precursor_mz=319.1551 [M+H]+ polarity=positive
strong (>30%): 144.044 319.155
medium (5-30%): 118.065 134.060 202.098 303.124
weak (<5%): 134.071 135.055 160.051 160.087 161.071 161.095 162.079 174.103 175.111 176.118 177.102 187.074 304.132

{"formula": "C19H18N4O", "neutral_losses": "CH3 (a methyl radical) to 304.132", "rdbe": "13", "smiles": "CC(C)c1nc2ccc(NC(=O)c3cccc4[nH]ccc34)cc2[nH]1", "name": "EiM08-38465", "instrument": "Orbitrap ID-X", "collision_energy": "stepped or merged NCE 20/60"}
